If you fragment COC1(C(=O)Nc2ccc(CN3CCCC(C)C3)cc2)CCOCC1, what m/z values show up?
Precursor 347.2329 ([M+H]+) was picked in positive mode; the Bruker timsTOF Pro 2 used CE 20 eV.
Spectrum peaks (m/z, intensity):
(100.1129 3) <C6H14N+>
(106.0658 17) <C7H8N+>
(115.0760 6) <C6H11O2+>
(248.1291 100) <C14H18NO3+>
(347.2338 19) <C20H31N2O3+>
CCS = 198.1
